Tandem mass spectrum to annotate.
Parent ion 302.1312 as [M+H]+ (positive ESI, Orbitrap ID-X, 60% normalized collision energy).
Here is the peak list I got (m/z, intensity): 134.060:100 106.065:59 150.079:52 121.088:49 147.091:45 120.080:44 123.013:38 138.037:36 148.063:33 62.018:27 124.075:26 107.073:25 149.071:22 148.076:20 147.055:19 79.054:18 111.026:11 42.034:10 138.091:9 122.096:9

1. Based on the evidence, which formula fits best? C16H19N3OS
2. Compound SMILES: CCc1ccc(C=NNC(=O)c2cccc(N(C)C)c2)s1
